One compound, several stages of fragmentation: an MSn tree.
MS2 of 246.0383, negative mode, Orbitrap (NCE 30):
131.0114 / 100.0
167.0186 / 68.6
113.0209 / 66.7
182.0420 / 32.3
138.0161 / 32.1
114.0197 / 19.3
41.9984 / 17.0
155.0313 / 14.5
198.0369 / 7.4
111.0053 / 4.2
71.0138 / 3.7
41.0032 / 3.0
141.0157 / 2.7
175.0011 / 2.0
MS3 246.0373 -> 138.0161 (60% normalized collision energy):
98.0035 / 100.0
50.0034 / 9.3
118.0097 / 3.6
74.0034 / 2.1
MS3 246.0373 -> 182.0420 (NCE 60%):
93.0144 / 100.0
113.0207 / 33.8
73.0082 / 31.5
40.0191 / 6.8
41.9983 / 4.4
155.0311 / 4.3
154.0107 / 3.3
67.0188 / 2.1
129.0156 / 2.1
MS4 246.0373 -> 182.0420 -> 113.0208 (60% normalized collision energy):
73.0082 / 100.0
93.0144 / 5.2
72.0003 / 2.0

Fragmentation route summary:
C10H7F3NO3- -(C3H5FO3)-> C7H2F2N-
C10H7F3NO3- -(CHFO2)-> C9H6F2NO- -(C3H3NO)-> C6H3F2-
adduct	[M-H]-
formula	C10H8F3NO3
smiles	C(=O)(NC(C)C(=O)O)c1ccc(F)c(F)c1F
